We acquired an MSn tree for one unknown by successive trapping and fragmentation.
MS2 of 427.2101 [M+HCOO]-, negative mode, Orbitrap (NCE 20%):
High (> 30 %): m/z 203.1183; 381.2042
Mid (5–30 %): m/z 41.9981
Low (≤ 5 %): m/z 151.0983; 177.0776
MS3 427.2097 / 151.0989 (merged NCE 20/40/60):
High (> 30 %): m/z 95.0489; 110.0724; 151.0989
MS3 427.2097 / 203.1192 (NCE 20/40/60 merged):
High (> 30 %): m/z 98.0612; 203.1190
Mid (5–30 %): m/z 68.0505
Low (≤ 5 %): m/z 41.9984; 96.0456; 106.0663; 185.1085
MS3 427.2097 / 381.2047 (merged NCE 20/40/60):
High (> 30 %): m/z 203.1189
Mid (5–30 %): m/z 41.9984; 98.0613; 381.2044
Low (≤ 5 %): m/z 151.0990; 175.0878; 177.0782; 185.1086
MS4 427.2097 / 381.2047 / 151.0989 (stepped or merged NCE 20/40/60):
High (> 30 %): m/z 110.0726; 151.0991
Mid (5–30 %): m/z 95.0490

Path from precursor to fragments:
C21H27N6O4-, minus C14H16N2O4 gives C7H11N4-
C21H27N6O4-, minus C9H12N4O3 gives C12H15N2O-
C21H27N6O4-, minus CH2O2 gives C20H25N6O2-, minus C13H14N2O2 gives C7H11N4-
- Formula: C20H26N6O2
- Proposed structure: N1(Cc2cccc(NC(=O)NC3CCc4nnc(C)n4C3)c2)CCCCC1=O
